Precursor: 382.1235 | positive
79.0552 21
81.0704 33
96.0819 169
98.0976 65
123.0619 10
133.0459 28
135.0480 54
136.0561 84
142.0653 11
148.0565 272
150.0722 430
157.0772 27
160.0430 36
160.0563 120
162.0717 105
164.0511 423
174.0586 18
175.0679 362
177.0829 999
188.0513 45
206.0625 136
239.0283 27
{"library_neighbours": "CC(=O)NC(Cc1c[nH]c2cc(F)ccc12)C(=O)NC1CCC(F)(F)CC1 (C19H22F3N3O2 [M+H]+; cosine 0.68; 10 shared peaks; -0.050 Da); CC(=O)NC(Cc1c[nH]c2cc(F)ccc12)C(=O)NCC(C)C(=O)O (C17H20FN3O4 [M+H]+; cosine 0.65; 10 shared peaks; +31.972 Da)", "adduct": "[M+H]+", "formula": "C17H20FN3O4S", "smiles": "O=C(O)C(Cc1c[nH]c2cc(F)ccc12)NS(=O)(=O)N1CC2CCC1C2", "name": "2-({2-azabicyclo[2.2.1]heptane-2-sulfonyl}amino)-3-(6-fluoro-1H-indol-3-yl)propanoic acid", "instrument": "Bruker timsTOF Pro 2", "collision_energy": "40 eV", "ccs": "180.6"}
